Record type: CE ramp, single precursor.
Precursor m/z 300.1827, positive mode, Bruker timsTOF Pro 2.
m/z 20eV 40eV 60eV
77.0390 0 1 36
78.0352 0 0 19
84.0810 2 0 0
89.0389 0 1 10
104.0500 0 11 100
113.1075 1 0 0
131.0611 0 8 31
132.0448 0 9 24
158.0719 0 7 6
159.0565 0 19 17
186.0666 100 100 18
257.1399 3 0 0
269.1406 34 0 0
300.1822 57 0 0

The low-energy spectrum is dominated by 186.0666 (C10H8N3O+), the high-energy spectrum by 104.0500 (C7H6N+).
How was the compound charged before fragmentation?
[M+H]+
Determine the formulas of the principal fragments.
269.1406 C15H17N4O+; 186.0666 C10H8N3O+; 132.0448 C8H6NO+; 104.0500 C7H6N+; 89.0389 C7H5+; 78.0352 C5H4N+; 77.0390 C6H5+
Give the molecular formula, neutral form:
C16H21N5O
Candidate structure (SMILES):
CNC1CCN(C(=O)c2ccc(-n3cncn3)c(C)c2)CC1
